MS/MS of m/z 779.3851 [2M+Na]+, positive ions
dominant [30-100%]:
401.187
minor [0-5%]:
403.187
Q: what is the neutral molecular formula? C20H30N2O3S
Instrument: Bruker timsTOF Pro 2
CE: 60 eV
CCS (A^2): 281.5
